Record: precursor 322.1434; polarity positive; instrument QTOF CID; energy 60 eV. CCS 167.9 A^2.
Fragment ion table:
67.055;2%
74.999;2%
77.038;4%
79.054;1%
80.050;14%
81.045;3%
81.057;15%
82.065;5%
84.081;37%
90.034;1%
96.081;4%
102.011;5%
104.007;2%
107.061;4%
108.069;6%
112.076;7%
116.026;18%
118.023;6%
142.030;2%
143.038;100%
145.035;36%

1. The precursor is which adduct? [M+H]+
2. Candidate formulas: C8H19F4N7S (+0.8 ppm), C15H20ClN5O (+1.5 ppm), C12H21ClFN5O2 (-2.0 ppm); 40 CHNOPSFCl formulas within 10 ppm
3. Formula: C15H20ClN5O
4. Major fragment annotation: 143.038 C6H8ClN2+; 84.081 C5H10N+; 81.057 C5H7N+
5. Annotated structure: c1ccn(CC2CCCN2C(=O)Cn2nc(C)c(Cl)c2C)n1
